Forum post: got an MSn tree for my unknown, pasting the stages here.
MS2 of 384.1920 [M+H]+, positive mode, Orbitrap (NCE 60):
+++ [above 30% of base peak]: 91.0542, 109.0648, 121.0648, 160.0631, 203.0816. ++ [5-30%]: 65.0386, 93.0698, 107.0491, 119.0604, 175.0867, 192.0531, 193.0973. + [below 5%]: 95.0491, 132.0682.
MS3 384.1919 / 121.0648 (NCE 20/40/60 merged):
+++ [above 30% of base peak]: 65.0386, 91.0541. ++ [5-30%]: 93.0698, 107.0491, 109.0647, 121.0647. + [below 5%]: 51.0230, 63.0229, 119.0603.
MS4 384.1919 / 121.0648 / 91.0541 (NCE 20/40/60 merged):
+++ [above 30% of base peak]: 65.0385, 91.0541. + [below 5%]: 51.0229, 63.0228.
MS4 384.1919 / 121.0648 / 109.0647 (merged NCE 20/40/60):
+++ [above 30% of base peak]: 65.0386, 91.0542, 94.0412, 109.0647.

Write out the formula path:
C21H26N3O4+, minus C13H17N3O3 gives C8H9O+, minus CH2O gives C7H7+
C21H26N3O4+, minus C13H17N3O3 gives C8H9O+, minus C gives C7H9O+
Q: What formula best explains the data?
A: C21H25N3O4
Q: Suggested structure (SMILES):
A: COc1ccccc1CN(CCO)C(=O)c1ccc2c(c1)NC(=O)C(C)N2C
